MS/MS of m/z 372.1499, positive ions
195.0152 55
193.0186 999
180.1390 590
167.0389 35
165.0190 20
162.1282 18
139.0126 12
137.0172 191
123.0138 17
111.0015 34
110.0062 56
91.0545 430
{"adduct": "[M+H]+", "candidate_formulas": "C18H21N5O2S (+2.8 ppm), C13H22ClN9S (+5.1 ppm), C22H23ClFNO (-7.0 ppm), C16H31Cl2NO2S (-7.1 ppm); 81 CHNOPSFCl formulas within 10 ppm", "formula": "C18H21N5O2S", "diagnostic_ions": "91.0545 = benzyl/tropylium", "name": "1-benzyl-1-(2-hydroxybutyl)-3-[3-(1,3-thiazol-2-yl)-1H-pyrazol-4-yl]urea", "smiles": "CCC(O)CN(Cc1ccccc1)C(=O)Nc1c[nH]nc1-c1nccs1", "instrument": "Bruker timsTOF Pro 2", "collision_energy": "20/40/60 eV combined", "ccs": "187.2"}
